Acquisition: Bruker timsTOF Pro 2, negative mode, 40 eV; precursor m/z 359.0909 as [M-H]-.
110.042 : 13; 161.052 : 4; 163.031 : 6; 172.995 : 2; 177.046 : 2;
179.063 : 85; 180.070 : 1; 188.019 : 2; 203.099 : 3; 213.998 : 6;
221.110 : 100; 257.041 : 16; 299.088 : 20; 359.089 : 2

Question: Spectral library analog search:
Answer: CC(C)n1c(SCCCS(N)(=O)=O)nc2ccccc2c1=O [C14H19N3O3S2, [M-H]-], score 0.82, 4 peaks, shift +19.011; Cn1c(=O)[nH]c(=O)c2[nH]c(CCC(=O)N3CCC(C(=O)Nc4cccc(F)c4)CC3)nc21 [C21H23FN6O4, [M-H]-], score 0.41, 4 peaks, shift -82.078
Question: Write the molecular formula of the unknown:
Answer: C15H21FN2O3S2
Question: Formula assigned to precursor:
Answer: C15H20FN2O3S2-
Question: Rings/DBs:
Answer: 6
Question: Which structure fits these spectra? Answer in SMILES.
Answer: CC(C)C1CN(C(=O)c2cc(F)ccc2NS(C)(=O)=O)CCS1
